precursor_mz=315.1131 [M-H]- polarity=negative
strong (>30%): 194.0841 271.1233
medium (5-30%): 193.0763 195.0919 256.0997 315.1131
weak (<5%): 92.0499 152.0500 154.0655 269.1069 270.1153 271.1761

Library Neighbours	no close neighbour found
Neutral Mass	316.1212
Candidate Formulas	C13H26Cl2O4 (-1.4 ppm), C13H13FN8O (+2.3 ppm), C20H16N2O2 (-2.5 ppm), C13H21N2O5P (+5.0 ppm); 26 CHNOPSFCl formulas within 5 ppm
Formula	C20H16N2O2
Fragments	271.1233 C19H15N2-; 256.0997 C18H12N2-; 195.0919 C13H11N2-; 194.0841 C13H10N2-; 193.0763 C13H9N2-
Smiles	Cc1c(C#N)c(O)c(Cc2ccccc2)c(=O)n1-c1ccccc1
Instrument	Orbitrap ID-X
Collision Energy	45% (normalized)
